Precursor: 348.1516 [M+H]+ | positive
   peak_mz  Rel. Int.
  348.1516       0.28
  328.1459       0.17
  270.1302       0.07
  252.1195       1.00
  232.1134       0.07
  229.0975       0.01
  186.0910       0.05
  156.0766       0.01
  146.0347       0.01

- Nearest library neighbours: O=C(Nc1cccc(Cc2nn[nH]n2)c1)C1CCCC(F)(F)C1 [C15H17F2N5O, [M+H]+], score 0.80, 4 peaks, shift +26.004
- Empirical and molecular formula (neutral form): C18H19F2N3O2
- Notes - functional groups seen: amide; benzene ring; pyrimidine
- Canonical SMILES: O=C(Nc1cccc(Cn2cccnc2=O)c1)C1CCCC(F)(F)C1
- Instrument: Orbitrap ID-X
- CE: NCE 20%
